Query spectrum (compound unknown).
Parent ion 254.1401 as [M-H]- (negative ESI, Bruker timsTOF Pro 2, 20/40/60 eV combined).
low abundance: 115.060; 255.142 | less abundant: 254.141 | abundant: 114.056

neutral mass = 255.1471
precursor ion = C13H20NO4-
fragments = 114.056 C5H8NO2-
formula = C13H21NO4
rdbe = 4
groups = carboxylic acid, amide, pyrrolidine
smiles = O=C(O)C1CCCN1C(=O)CCC1CCCOC1
